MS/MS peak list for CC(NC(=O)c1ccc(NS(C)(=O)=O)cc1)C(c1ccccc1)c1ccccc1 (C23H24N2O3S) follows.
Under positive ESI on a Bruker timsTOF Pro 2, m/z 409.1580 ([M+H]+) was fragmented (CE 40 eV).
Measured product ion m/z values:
add_peak(91.054, 1000); add_peak(115.055, 102); add_peak(117.070, 665); add_peak(119.037, 73); add_peak(120.043, 44); add_peak(136.064, 32); add_peak(167.086, 117); add_peak(195.117, 172); add_peak(198.023, 715); add_peak(200.020, 55); add_peak(215.049, 69)
Ion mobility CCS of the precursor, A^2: 205.7
